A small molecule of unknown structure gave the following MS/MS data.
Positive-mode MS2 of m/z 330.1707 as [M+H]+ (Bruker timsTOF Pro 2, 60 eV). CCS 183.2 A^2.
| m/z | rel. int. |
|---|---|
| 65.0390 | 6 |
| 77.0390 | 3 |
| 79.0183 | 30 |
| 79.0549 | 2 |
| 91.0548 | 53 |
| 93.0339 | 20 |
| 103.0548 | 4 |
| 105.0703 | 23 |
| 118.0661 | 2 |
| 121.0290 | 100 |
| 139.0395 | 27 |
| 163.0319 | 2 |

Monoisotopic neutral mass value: 329.1627. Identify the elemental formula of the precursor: C19H24NO4+. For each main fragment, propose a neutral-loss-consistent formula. 139.0395 C7H7O3+; 121.0290 C7H5O2+; 93.0339 C6H5O+; 91.0548 C7H7+; 79.0183 C5H3O+. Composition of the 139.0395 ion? C7H7O3+. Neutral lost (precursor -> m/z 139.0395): C12H17NO. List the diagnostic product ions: 91.0548 = benzyl/tropylium; 77.0390 = phenyl. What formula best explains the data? C19H23NO4. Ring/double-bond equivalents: 9. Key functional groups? carboxylic acid, amide, benzene ring, furan. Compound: 2-methyl-5-[(3-methyl-2-phenylpentanamido)methyl]furan-3-carboxylic acid. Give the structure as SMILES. CCC(C)C(C(=O)NCc1cc(C(=O)O)c(C)o1)c1ccccc1.
